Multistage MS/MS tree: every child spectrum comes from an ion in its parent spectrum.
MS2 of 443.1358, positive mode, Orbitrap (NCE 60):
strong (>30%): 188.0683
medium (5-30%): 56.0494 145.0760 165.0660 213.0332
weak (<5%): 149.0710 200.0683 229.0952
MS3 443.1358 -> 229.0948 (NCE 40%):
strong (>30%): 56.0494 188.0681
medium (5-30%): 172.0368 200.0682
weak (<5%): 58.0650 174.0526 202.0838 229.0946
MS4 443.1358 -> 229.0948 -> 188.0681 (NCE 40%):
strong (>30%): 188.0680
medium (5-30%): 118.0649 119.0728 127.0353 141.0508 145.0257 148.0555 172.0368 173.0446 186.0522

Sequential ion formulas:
C19H22F3N4O3S+ -(C8H10N2O3S)-> C11H12F3N2+ -(C2H3N)-> C9H9F3N+
Adduct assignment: [M+H]+
Empirical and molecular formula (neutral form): C19H21F3N4O3S
Name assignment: 8-({4-[3-(TRIFLUOROMETHYL)PHENYL]PIPERAZIN-1-YL}SULFONYL)-1H,2H,3H,4H,5H-PYRROLO[1,2-A][1,4]DIAZEPIN-1-ONE
Structure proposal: O=C1NCCCn2cc(S(=O)(=O)N3CCN(c4cccc(C(F)(F)F)c4)CC3)cc21
